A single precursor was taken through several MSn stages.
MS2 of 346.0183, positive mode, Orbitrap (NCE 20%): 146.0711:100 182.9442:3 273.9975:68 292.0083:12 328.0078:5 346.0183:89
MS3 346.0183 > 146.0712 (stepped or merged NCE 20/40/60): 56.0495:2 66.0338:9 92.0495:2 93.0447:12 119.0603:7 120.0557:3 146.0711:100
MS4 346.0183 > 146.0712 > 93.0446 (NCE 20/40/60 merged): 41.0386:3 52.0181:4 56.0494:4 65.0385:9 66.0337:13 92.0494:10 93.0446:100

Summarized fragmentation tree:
C15H13BrN3O2+ -(C7H5BrO2)-> C8H8N3+ -(C3H3N)-> C5H5N2+
Question: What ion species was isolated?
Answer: [M+H]+
Question: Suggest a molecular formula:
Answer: C15H12BrN3O2
Question: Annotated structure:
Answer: O=C1CCN(C(=O)c2ccc(Br)cc2)c2cnccc2N1
